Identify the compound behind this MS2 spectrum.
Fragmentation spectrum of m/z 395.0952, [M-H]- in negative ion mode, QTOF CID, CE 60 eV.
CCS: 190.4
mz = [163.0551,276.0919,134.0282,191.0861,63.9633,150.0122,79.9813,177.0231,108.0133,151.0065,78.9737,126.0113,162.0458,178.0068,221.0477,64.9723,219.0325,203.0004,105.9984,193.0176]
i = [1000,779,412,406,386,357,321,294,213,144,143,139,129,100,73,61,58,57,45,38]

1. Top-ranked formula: C17H21ClN4O3S
2. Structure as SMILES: C(C)S(=O)(=O)NC1CCN(C(=O)c2cnn(-c3ccc(Cl)cc3)c2)CC1
